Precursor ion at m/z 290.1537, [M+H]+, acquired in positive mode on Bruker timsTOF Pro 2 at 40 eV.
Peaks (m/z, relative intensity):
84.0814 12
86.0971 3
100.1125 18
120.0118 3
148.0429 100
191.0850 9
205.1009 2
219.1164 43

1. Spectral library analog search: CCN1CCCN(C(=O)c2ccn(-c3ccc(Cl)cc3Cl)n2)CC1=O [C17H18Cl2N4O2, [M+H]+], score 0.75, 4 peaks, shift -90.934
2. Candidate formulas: C12H23N3O3S (+1.4 ppm), C8H22F2N5O2P (-5.2 ppm), C12H20FN3O4 (+9.1 ppm); 19 CHNOPSFCl formulas within 10 ppm
3. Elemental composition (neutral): C12H23N3O3S
4. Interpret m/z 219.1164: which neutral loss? C3H5NO
5. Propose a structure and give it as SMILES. N1(CCN2CCCNC(=O)C2CC)CCCS1(=O)=O
